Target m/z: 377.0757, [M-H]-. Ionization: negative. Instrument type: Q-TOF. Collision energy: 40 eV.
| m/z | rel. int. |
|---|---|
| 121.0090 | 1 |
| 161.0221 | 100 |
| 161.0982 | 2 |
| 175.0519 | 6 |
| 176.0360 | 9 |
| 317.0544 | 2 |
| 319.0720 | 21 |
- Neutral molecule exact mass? 378.0827
- Which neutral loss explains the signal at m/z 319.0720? F3H
- Which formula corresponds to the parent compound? C18H13F3N2O4
- Rings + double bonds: 12
- Identify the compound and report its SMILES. CN1C(=O)c2ccc(NC(=O)COc3cccc(C(F)(F)F)c3)cc2C1=O
